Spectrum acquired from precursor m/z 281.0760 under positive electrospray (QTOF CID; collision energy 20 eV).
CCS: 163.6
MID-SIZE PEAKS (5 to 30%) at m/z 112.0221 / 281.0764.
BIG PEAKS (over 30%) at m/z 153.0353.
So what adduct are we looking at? [M+H]+
Suggest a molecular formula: C13H13FN2O2S
Which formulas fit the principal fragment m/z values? 153.0353 C8H6FO2+
Structure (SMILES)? COc1ccc(C(=O)NCc2csc(C)n2)cc1F
